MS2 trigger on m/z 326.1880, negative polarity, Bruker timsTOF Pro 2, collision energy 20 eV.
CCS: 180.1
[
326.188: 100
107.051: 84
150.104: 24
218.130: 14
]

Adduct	[M-H]-
Candidate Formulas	C19H25N3O2 (+1.8 ppm), C11H29N5O4S (+3.8 ppm), C14H23F2N7 (-9.2 ppm); 27 CHNOPSFCl formulas within 10 ppm
Formula	C19H25N3O2
Fragments	218.130 C12H16N3O-, 150.104 C8H12N3-, 107.051 C7H7O-
Smiles	CCC(Oc1ccccc1C)C(=O)N1CCCC(c2ncc[nH]2)C1
